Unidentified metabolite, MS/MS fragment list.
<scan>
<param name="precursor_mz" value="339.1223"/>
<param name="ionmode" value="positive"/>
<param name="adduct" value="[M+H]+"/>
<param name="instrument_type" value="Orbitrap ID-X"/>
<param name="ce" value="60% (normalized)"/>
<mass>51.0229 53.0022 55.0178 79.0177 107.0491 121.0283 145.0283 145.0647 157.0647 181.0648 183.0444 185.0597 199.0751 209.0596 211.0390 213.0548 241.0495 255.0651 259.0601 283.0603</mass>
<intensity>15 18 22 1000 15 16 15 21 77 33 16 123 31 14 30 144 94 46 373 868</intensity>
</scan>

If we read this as [M+H]+, the neutral should be 339.1223 - 1.0073 = 338.1150 Da.
There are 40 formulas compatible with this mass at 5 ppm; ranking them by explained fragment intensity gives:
C18H20F2O2S -0.5 ppm, 100%
C20H18O5 -1.2 ppm, 100%
C10H16F2N6O5 0.0 ppm, 98%
C11H20FN4O5P -1.5 ppm, 96%
C12H20ClFN4O4 -2.0 ppm, 92%
Equal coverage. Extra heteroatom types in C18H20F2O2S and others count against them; C20H18O5 stands (-1.2 ppm, RDBE 12).
The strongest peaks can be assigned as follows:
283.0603 C16H11O5+, loss of butene (C4H8)
255.0651 C15H11O4+, loss of C5H8O
241.0495 C14H9O4+, loss of C6H10O
213.0548 C13H9O3+, loss of C7H10O2
185.0597 C12H9O2+, loss of C8H10O3
Structural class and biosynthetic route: Shikimates and Phenylpropanoids; Isoflavonoids; Isoflavones
Natural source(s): Glycyrrhiza uralensis, Vigna angularis, Glycyrrhiza inflata, among others
Answer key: Lupiwighteone (C20H18O5); SMILES CC(C)=CCc1c(O)cc(O)c2c(=O)c(-c3ccc(O)cc3)coc12
